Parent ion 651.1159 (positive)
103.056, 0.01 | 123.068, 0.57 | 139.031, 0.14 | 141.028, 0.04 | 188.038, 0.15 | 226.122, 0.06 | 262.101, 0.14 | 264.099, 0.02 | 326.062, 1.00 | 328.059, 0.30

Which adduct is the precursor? [2M+H]+
Which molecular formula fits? C15H16ClNO3S
Which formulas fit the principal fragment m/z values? 326.062 C15H17ClNO3S+; 188.038 C7H10NO3S+; 139.031 C8H8Cl+
Report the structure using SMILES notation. CC(c1ccc(Cl)cc1)S(=O)(=O)Cc1ccn(C)c(=O)c1
Instrument: Bruker timsTOF Pro 2
Collision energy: 20/40/60 eV combined
Collision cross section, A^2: 235.9
